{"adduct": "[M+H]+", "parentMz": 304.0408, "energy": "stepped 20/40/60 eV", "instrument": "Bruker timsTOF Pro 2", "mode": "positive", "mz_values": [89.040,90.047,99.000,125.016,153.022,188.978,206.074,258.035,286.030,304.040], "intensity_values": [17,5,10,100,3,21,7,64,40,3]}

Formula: C12H14ClNO4S
Precursor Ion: C12H15ClNO4S+
Neutral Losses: H2O (water) to 286.030; CH2O2 (formic acid (or H2O + CO)) to 258.035
Groups: carboxylic acid, sulfonamide, benzene ring, pyrrolidine, aryl chloride
Smiles: Cc1c(Cl)cccc1S(=O)(=O)N1CCC(C(=O)O)C1
